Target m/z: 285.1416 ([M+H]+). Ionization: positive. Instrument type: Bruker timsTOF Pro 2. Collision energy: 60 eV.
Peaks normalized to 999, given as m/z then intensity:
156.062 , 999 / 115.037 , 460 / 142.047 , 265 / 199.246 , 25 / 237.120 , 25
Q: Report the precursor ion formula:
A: C14H19F2N2O2+
Q: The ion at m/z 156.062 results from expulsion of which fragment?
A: C6H11NO2
Q: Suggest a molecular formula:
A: C14H18F2N2O2
Q: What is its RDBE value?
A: 6
Q: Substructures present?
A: amide; benzene ring; aryl fluoride
Q: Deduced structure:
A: CCCCC(=O)NC(C(=O)NC)c1ccc(F)c(F)c1
